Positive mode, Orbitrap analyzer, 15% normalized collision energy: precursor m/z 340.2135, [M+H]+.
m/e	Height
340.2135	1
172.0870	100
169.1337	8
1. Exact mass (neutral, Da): 339.2059
2. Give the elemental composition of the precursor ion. C19H26N5O+
3. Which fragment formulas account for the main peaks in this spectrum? 172.0870 C10H10N3+, 169.1337 C9H17N2O+
4. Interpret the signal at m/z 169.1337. C9H17N2O+
5. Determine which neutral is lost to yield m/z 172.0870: C9H16N2O
6. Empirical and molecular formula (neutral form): C19H25N5O
7. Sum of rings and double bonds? 10
8. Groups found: secondary amine; nitrile; benzene ring
9. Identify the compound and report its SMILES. CC(NCCCC1(C#N)CCOCC1)c1ccc(-n2cncn2)cc1
